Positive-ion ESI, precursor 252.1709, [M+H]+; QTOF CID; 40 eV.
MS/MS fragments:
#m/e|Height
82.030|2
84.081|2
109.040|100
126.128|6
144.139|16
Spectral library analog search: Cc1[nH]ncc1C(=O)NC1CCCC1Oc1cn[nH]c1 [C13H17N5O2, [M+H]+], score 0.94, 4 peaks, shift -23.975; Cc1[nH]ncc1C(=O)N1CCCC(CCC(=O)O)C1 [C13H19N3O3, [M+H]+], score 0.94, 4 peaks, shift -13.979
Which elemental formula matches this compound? C13H21N3O2
Precursor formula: C13H22N3O2+
Peak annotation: 144.139 C8H18NO+, 126.128 C8H16N+, 109.040 C5H5N2O+
Annotated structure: Cc1[nH]ncc1C(=O)N1CCC(CO)(C(C)C)C1
